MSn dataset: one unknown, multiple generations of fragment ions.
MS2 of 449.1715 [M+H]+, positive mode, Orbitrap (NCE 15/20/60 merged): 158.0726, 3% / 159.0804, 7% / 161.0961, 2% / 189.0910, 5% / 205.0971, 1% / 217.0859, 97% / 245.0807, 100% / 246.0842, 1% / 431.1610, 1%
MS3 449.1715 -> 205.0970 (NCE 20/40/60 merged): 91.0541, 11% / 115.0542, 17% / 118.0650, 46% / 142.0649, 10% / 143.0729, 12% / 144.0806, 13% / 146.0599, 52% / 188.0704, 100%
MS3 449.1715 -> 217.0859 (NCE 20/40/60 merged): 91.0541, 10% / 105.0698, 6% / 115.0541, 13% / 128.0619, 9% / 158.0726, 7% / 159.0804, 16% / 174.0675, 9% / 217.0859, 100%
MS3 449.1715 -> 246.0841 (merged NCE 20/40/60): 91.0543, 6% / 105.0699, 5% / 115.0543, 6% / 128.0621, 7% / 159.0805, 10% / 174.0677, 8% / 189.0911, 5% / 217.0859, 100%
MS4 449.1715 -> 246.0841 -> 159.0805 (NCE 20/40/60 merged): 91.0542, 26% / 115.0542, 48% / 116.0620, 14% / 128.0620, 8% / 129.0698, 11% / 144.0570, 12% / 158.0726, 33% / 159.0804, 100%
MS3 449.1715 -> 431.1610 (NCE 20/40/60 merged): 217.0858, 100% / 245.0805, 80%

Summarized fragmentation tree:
C25H25N2O6+ -(C14H12O4)-> C11H13N2O2+
C25H25N2O6+ -(C12H12N2O3)-> C13H13O3+
C25H25N2O6+ -(H2O)-> C25H23N2O5+
FORMULA: C25H24N2O6
CLASS: Organic acids and derivatives > Carboxylic acids and derivatives
SMILES: COc1cc(C)cc2oc(=O)c(CC(=O)NC(Cc3c[nH]c4ccccc34)C(=O)O)c(C)c12
NAME: EiM07-29535
